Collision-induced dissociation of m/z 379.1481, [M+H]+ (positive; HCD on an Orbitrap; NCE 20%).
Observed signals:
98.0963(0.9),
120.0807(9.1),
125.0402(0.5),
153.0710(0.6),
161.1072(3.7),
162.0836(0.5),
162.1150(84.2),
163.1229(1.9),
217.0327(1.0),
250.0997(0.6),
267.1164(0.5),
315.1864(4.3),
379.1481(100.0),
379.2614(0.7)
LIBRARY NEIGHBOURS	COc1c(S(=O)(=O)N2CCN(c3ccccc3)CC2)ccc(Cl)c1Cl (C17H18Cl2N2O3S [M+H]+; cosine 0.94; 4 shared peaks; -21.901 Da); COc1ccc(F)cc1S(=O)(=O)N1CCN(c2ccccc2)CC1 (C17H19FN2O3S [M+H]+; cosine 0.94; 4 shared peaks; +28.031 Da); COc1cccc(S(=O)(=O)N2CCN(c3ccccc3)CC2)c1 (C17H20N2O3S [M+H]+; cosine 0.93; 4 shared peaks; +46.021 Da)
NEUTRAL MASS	378.1413
FORMULA	C19H23FN2O3S
FRAGMENTS	162.1150 C10H14N2+, 161.1072 C10H13N2+, 120.0807 C8H10N+
RDBE	9
SMILES	O=S(=O)(CCCOc1ccc(F)cc1)N1CCN(c2ccccc2)CC1
